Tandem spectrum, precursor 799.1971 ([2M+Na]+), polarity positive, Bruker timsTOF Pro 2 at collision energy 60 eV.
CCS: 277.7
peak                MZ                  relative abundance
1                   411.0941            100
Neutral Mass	388.1035
Formula	C20H15F3N2O3
Precursor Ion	C40H30F6N4NaO6+
Rdbe	13
